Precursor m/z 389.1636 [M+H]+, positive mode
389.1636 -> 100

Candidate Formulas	C14H31Cl2N4O2P (+0.4 ppm), C19H24N4O3S (-1.5 ppm), C12H21FN10O2S (+2.5 ppm); 56 CHNOPSFCl formulas within 5 ppm
Formula	C19H24N4O3S
Instrument	Orbitrap ID-X
Collision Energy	20% (normalized)
